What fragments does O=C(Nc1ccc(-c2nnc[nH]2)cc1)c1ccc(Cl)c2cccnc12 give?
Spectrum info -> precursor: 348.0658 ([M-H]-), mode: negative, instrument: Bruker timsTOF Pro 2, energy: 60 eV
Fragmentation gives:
               m/z  RelativeIntensity                Ion
           158.061                100           C10H8NO-
           129.045                 87            C8H5N2-
           185.045                 29           C9H5N4O-
           130.052                 11
           103.044                 10             C7H5N-
           141.046                  9            C9H5N2-
           185.049                  5
CCS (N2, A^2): 191.6
